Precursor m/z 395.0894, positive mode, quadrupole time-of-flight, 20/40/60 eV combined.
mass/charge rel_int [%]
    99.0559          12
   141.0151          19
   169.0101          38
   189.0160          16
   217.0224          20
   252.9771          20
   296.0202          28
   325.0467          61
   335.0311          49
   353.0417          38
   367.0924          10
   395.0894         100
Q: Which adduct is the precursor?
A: [M+H]+
Q: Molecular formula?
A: C15H17F3N2O5S
Q: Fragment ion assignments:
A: 353.0417 C12H12F3N2O5S+; 335.0311 C12H10F3N2O4S+; 325.0467 C11H12F3N2O4S+; 296.0202 C10H9F3NO4S+; 169.0101 C8H3F2O2+
Q: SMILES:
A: CC(C)N1CCN(S(=O)(=O)c2ccc(C(=O)O)c(C(F)(F)F)c2)CC1=O
